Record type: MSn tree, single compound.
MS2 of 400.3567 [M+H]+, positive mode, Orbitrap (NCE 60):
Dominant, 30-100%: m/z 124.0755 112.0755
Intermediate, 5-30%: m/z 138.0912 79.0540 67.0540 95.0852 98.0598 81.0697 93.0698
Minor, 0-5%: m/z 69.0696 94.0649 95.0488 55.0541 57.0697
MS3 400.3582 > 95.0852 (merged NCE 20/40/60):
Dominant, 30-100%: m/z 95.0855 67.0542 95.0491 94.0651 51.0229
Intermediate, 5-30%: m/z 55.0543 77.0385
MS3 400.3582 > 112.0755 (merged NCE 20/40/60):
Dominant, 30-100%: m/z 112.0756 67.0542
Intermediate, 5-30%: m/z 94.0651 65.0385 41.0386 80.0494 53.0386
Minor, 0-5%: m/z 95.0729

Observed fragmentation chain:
C27H46NO+ -(C20H35NO)-> C7H11+
C27H46NO+ -(C21H36)-> C6H10NO+
Q: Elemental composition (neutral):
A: C27H45NO
Q: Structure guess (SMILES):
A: CC(C)CCCC(C)C1CCC2C3CCC4=CC(=NO)CCC4(C)C3CCC12C
Q: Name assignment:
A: Olesoxime
